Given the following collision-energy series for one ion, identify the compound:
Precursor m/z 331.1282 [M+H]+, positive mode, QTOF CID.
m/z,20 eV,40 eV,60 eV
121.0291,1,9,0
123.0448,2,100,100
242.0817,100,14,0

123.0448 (C7H7O2+) becomes the base peak at high energy, while 242.0817 (C14H12NO3+) holds that role at low energy.
Fragments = 242.0817 C14H12NO3+; 123.0448 C7H7O2+
Formula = C17H18N2O5
Smiles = Cc1cc(C)c(C(=O)Nc2ccc(C(=O)NCCC(=O)O)cc2)o1
Name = 3-{[4-(3,5-dimethylfuran-2-amido)phenyl]formamido}propanoic acid
